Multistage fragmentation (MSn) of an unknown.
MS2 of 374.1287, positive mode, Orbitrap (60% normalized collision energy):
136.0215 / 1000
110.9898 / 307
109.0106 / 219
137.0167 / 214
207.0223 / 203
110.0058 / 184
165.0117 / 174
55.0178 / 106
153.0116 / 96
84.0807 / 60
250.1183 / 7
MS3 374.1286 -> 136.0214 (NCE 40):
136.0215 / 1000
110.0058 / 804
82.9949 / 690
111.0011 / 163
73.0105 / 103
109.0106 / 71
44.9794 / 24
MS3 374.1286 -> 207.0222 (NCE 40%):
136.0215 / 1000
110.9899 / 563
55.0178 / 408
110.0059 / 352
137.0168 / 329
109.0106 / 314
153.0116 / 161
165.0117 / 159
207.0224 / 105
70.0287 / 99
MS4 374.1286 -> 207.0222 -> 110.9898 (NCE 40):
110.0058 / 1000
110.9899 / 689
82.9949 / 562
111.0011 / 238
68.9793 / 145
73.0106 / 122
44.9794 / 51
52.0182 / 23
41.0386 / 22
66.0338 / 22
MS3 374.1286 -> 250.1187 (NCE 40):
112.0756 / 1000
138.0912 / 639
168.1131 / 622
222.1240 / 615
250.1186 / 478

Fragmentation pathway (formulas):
C17H20N5O3S+ -(C8H13N3O)-> C9H7N2O2S+
- Which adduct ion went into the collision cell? [M+H]+
- Suggest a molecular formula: C17H19N5O3S
- Tentative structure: Cc1noc(C2CCN(C(=O)CCc3nnc(-c4ccsc4)o3)CC2)n1
